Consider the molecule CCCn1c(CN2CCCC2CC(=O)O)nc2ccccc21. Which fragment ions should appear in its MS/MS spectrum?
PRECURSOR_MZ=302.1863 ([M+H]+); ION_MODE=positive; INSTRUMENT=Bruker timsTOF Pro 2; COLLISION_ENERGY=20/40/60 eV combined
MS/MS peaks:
Product m/z  rel_int      Annotation
======================================
70.0653      12           C4H8N+
71.0494      7            C4H7O+
92.0497      4            C6H6N+
100.0760     58           C5H10NO+
119.0605     10           C7H7N2+
131.0605     10           C8H7N2+
132.0682     12           C8H8N2+
132.0811     4
133.0758     9            C8H9N2+
142.0866     100          C7H12NO2+
145.0765     18           C9H9N2+
158.0840     7            C10H10N2+
161.1078     13           C10H13N2+
173.1077     83           C11H13N2+
242.1657     31           C15H20N3+
302.1870     88           C17H24N3O2+
